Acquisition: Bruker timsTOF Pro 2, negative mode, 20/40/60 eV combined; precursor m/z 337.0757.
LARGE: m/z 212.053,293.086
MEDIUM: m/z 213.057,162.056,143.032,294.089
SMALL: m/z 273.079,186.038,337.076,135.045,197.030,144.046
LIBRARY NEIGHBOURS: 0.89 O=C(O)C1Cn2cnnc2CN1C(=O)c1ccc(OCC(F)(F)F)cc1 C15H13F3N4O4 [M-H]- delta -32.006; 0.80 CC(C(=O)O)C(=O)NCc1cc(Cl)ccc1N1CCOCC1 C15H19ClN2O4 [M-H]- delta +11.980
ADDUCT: [M-H]-
FORMULA: C14H12F2N4O4
PRECURSOR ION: C14H11F2N4O4-
SMILES: n1ncn2c1CN(C(=O)c1cccc(OC(F)F)c1)C(C(=O)O)C2
